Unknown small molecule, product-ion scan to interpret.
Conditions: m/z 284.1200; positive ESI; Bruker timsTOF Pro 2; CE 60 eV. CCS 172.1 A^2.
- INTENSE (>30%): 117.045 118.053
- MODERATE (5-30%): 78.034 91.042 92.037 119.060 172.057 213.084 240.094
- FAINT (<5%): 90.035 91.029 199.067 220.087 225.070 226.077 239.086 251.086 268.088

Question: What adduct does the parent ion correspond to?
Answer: [M+H]+
Question: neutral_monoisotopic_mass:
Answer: 283.1121
Question: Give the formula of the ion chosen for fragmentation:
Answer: C16H15FN3O+
Question: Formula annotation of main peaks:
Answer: 240.094 C14H11FN3+; 119.060 C7H7N2+; 118.053 C7H6N2+; 117.045 C7H5N2+; 91.042 C6H5N+
Question: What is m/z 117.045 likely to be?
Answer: C7H5N2+
Question: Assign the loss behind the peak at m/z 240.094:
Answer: C2H4O
Question: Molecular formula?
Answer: C16H14FN3O
Question: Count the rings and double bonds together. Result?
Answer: 11
Question: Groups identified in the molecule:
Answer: amide, benzene ring, pyridine, imidazole, aryl fluoride
Question: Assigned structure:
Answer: CCc1cc(NC(=O)c2ccc3nccn3c2)ccc1F
